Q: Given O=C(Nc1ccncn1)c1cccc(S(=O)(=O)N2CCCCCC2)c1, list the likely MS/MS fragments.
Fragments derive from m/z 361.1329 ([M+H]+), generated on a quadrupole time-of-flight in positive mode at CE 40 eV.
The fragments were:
- Strong (above 30% of base peak): 105.034 [C7H5O+]; 168.996 [C7H5O3S+]; 266.086 [C13H16NO3S+]; 190.123; 121.029
- Medium (5-30%): 97.040; 218.119; 98.097 [C6H12N+]; 120.021; 189.116; 77.039 [C6H5+]
- Weak (below 5%): 104.026
